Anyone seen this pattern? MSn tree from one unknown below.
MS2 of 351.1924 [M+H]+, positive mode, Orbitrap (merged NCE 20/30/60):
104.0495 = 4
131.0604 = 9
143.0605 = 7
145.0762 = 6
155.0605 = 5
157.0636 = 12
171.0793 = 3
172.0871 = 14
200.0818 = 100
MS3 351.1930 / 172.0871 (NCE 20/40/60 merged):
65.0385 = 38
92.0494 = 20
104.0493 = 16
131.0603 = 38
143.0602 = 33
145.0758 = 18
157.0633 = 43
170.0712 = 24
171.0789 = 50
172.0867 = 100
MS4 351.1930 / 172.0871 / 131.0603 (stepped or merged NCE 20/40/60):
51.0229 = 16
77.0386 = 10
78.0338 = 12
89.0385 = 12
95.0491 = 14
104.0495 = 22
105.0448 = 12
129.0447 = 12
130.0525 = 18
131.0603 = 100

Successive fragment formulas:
C19H23N6O+, minus C9H13N3O gives C10H10N3+, minus C2H3N gives C8H7N2+
formula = C19H22N6O
smiles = Cn1ccc(Nc2ccc(C(=O)N3CCC(c4ncc[nH]4)CC3)cc2)n1
